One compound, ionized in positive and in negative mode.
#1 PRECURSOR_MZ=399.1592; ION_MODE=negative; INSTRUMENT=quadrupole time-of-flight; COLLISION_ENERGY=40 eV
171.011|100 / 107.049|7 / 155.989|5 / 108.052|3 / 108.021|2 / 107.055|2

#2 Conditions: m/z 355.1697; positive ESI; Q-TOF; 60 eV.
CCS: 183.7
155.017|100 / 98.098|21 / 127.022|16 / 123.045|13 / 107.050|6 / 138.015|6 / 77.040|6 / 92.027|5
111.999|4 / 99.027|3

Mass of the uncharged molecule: 354.1610 from 399.1592 as [M+HCOO]-, 354.1624 from 355.1697 as [M+H]+.
{"formula": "C17H26N2O4S", "fragments": "from the [M+H]+ precursor, 155.017 C7H7O2S+; 138.015 C7H6OS+; 127.022 C6H7OS+; 107.050 C7H7O+; 98.098 C6H12N+", "smiles": "COc1ccc(S(=O)(=O)CC(C)C(=O)NCCC2CCNC2)cc1", "name": "3-(4-methoxybenzenesulfonyl)-2-methyl-N-[2-(pyrrolidin-3-yl)ethyl]propanamide"}
